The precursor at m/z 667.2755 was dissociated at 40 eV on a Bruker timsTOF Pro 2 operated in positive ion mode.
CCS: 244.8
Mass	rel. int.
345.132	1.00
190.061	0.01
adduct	[2M+Na]+
formula	C18H18N4O2
fragments	345.132 C18H18N4NaO2+
rdbe	12
groups	amide; nitrile; benzene ring
smiles	Cc1nn(CC(=O)N2c3ccccc3CC2C)c(=O)c(C#N)c1C
name	5,6-dimethyl-2-[2-(2-methyl-2,3-dihydro-1H-indol-1-yl)-2-oxoethyl]-3-oxo-2,3-dihydropyridazine-4-carbonitrile
